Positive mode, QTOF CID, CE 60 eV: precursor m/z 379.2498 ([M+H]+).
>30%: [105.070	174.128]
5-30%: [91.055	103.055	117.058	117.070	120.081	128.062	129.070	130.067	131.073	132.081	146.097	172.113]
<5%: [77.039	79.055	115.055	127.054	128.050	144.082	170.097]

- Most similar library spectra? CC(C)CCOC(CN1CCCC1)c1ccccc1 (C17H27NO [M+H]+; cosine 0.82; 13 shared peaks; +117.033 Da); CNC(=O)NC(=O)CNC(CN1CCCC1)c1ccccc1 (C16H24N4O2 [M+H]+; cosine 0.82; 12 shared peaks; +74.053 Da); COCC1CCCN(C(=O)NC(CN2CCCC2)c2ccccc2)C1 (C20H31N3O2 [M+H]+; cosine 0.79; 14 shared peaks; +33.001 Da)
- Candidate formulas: C20H39FOS2 (-0.3 ppm), C23H30N4O (+1.5 ppm), C19H38O5S (-3.9 ppm); 29 CHNOPSFCl formulas within 10 ppm
- Assigned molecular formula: C23H30N4O
- Assign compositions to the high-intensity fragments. 174.128 C12H16N+; 172.113 C12H14N+; 146.097 C10H12N+; 132.081 C9H10N+; 129.070 C10H9+; 120.081 C8H10N+; 105.070 C8H9+; 91.055 C7H7+
- Structure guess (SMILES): O=C(NCC1NCCc2ccccc21)NC(CN1CCCC1)c1ccccc1
- What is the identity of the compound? 1-[1-phenyl-2-(pyrrolidin-1-yl)ethyl]-3-[(1,2,3,4-tetrahydroisoquinolin-1-yl)methyl]urea
